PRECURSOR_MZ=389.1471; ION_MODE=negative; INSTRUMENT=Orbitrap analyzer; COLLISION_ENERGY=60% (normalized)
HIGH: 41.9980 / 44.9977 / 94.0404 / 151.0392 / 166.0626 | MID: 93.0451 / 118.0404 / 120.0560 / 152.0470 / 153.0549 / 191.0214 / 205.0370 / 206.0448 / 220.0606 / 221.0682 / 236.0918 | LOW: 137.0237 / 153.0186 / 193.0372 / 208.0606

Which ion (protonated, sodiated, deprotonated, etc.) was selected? [M+HCOO]-. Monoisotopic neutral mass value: 344.1485. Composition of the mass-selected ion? C18H21N4O6-. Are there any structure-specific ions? 41.9980 = cyanate. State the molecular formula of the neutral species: C17H20N4O4. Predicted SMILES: c1cncc(N2CC(NC(=O)c3cc(OC)c(OC)c(OC)c3)C2)n1.
